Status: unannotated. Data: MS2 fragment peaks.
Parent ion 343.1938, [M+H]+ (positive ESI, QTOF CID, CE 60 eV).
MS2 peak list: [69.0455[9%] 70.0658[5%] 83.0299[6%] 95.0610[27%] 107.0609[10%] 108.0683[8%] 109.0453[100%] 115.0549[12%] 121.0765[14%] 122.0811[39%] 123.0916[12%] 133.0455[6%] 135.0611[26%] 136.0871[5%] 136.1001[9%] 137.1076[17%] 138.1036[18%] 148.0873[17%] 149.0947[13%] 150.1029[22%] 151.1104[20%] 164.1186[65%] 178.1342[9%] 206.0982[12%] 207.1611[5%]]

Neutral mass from [M+H]+: 343.1938 - 1.0073 = 342.1865 Da.
For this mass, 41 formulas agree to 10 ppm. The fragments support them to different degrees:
C16H24F2N4O2 -0.6 ppm, 80%
C17H28FN2O2P -2.1 ppm, 52%
C19H23FN4O +2.7 ppm, 80%
C16H27FN4OS -7.1 ppm, 80%
C12H20F2N10 +7.2 ppm, 78%
Coverage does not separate C19H23FN4O from C16H24F2N4O2; the formula is C19H23FN4O (+2.7 ppm, RDBE 10).
Fragments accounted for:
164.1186 C9H14N3+, loss of C10H10FNO
150.1029 C8H12N3+, loss of C11H12FNO
148.0873 C8H10N3+, loss of C11H14FNO
121.0765 C7H9N2+, loss of C12H15FN2O
109.0453 C7H6F+, loss of C12H18N4O; fluorobenzyl
Name: 2-(2-fluorophenyl)-1-{4-[2-(propan-2-yl)pyrimidin-4-yl]piperazin-1-yl}ethan-1-one; Formula: C19H23FN4O; SMILES: CC(C)c1nccc(N2CCN(C(=O)Cc3ccccc3F)CC2)n1
